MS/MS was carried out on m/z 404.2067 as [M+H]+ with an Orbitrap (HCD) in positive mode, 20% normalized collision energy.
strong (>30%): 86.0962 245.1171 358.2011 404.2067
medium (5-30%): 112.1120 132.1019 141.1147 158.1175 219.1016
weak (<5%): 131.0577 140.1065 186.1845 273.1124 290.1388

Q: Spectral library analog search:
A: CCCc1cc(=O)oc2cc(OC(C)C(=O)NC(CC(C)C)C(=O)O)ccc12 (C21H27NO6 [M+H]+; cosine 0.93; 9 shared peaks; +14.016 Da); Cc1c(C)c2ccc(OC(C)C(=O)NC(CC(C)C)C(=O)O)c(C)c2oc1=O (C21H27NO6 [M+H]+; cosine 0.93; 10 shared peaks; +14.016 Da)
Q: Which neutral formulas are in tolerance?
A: C22H29NO6 (-0.2 ppm), C16H30FN7S2 (+1.5 ppm), C15H29N7O4S (-1.9 ppm), C19H30FNO7 (-3.0 ppm); 39 CHNOPSFCl formulas within 5 ppm
Q: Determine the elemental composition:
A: C22H29NO6
Q: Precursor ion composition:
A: C22H30NO6+
Q: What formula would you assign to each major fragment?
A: 358.2011 C21H28NO4+; 245.1171 C15H17O3+; 219.1016 C13H15O3+; 158.1175 C8H16NO2+; 141.1147 C8H15NO+; 132.1019 C6H14NO2+; 112.1120 C7H14N+; 86.0962 C5H12N+
Q: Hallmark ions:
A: 86.0962 = leucine/isoleucine immonium
Q: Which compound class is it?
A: Carboxylic acids and derivatives
Q: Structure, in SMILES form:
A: CCCc1cc(=O)oc2c(C)c(OC(C)C(=O)NC(C(=O)O)C(C)CC)ccc12
Q: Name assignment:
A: EiM07-16925
